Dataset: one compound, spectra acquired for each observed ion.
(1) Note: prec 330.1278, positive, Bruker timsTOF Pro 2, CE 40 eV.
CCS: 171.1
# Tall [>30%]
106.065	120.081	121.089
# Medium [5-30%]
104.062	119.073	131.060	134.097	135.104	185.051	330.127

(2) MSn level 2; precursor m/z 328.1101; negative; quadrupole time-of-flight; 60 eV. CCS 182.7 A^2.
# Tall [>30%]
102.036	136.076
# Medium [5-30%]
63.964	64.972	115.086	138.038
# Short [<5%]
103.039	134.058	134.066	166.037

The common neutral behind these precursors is 329.1205 from 330.1278 as [M+H]+; 329.1174 from 328.1101 as [M-H]-.
Q: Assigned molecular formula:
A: C17H19N3O2S
Q: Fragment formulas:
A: from the [M-H]- precursor, 138.038 C7H8NS-; 102.036 C7H4N-; 64.972 HO2S-; 63.964 O2S-
Q: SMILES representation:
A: Cc1ccc(S(=O)(=O)NCc2cccc(C#N)c2)cc1N(C)C
